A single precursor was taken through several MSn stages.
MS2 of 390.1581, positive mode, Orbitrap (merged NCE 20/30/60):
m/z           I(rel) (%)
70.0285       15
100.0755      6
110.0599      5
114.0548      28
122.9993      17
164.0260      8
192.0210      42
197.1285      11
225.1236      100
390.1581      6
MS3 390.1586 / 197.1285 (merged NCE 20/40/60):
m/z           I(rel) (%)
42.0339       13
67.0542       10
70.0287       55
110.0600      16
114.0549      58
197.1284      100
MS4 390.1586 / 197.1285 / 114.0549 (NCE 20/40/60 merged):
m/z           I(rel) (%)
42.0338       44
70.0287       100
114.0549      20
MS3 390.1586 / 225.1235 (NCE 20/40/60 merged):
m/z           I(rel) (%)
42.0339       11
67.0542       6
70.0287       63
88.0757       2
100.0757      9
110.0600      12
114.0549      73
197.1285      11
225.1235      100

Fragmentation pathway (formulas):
C20H25ClN3O3+, minus C10H8ClNO gives C10H17N2O2+, minus C5H9N gives C5H8NO2+
C20H25ClN3O3+, minus C9H8ClN gives C11H17N2O3+
ADDUCT	[M+H]+
FORMULA	C20H24ClN3O3
SMILES	Cn1c(C(=O)N2CCCC(C(=O)N3CCOCC3)C2)c(Cl)c2ccccc21
